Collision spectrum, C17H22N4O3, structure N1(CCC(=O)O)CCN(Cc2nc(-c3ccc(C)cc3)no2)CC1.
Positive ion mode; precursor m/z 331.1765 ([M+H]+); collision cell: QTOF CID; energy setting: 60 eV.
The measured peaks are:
70.0656	109	C4H8N+
82.0652	45	C5H8N+
83.0607	136	C4H7N2+
83.0739	21	C5H9N+
84.0814	462	C5H10N+
86.0605	270	C4H8NO+
97.0767	291	C5H9N2+
98.0844	999	C5H10N2+
111.0922	206	C6H11N2+
112.1004	159	C6H12N2+
125.1072	20	C7H13N2+
126.1155	24	C7H14N2+
127.1242	115	C7H15N2+
128.0711	139	C6H10NO2+
156.0903	93	C7H12N2O2+
Collision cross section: 187.0
